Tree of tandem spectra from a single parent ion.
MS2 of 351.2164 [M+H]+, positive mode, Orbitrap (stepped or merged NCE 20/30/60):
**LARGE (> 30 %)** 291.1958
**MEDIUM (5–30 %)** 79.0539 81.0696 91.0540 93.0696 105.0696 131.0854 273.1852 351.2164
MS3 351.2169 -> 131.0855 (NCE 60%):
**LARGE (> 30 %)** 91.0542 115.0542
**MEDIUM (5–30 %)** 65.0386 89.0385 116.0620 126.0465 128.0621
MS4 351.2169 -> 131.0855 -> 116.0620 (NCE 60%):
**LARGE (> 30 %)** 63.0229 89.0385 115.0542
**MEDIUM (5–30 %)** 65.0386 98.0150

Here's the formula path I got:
C20H31O5+ -(C10H20O5)-> C10H11+ -(CH3)-> C9H8+
Formula	C20H30O5
Smiles	CCC=CCC1=C(CCCCC(CCC(=O)O)OC(C)=O)CCC1=O
